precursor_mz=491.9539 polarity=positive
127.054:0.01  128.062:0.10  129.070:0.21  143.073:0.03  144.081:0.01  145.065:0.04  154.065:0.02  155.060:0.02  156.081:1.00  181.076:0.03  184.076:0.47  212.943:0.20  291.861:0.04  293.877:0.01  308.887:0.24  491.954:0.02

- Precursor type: [M+H]+
- What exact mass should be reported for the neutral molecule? 490.9480
- So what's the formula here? C19H15Br2N3O3
- Major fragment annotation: 308.887 C7H7Br2N2O2+, 291.861 C7H4Br2NO2+, 212.943 C7H4BrNO2+, 184.076 C12H10NO+, 156.081 C11H10N+, 143.073 C10H9N+, 129.070 C10H9+, 128.062 C10H8+
- What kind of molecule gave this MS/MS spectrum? Benzenoids / Naphthalenes
- Which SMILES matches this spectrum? c12ccccc1ccc(NCC(=O)NN=Cc1cc(Br)c(O)c(Br)c1O)c2
- Instrument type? Orbitrap ID-X
- Collision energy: merged NCE 15/20/60
